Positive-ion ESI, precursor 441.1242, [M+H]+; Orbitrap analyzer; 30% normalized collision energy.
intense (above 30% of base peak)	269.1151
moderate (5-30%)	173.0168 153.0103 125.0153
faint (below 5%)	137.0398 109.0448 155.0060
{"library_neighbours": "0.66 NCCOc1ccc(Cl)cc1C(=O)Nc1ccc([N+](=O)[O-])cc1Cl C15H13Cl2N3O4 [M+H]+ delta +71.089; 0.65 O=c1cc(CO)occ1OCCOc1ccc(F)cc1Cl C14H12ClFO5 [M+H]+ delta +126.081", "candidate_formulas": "C21H18ClFN6O2 (+1.2 ppm), C19H22F5O4P (-1.5 ppm), C18H22Cl2F4N4 (+2.6 ppm), C11H24ClF2N6O6P (+4.0 ppm), C14H30Cl2N2O7S (+4.2 ppm); 151 CHNOPSFCl formulas within 5 ppm", "formula": "C21H18ClFN6O2", "diagnostic_ions": "125.0153 = chlorobenzyl, 109.0448 = fluorobenzyl", "smiles": "Cn1nccc1Nc1nccc(-c2ccn(C(CO)c3ccc(Cl)c(F)c3)c(=O)c2)n1", "name": "Ravoxertinib"}
